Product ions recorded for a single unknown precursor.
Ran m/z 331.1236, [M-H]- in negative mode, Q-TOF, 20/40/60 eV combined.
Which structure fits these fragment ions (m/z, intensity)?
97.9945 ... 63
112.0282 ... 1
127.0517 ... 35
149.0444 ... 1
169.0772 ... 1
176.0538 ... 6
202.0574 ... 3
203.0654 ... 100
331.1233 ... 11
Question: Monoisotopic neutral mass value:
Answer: 332.1307
Question: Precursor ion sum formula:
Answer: C16H19N4O2S-
Question: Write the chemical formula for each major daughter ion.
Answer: 203.0654 C11H11N2S-; 127.0517 C5H7N2O2-; 97.9945 C3H2N2S-
Question: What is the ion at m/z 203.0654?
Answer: C11H11N2S-
Question: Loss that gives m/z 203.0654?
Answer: C5H8N2O2
Question: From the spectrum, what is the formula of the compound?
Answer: C16H20N4O2S
Question: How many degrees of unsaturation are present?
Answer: 9
Question: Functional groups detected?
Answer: amide, tertiary amine, benzene ring, thiazole
Question: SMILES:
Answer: Cc1cccc(Cc2cnc(NC(=O)CN(C)CC(N)=O)s2)c1
